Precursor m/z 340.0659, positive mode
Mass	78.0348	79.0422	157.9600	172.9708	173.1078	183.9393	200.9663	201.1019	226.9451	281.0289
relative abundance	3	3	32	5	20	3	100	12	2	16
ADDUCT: [M+H]+
FORMULA: C14H18BrN3O2
GROUPS: amide, pyridine, aryl bromide
SMILES: NC(=O)CC1(NC(=O)c2ccncc2Br)CCCCC1
INSTRUMENT: Bruker timsTOF Pro 2
COLLISION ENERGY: 40 eV
CCS: 171.6
